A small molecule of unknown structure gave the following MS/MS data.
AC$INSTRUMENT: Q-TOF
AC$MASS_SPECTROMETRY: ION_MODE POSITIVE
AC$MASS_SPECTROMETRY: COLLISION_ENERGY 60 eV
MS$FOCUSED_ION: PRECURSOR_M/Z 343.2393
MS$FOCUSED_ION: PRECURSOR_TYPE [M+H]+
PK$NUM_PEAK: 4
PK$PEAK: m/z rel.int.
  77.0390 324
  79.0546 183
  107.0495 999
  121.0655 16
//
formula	C21H30N2O2
smiles	O=C1CCCN1C1CCN(Cc2ccccc2OC2CCCC2)CC1
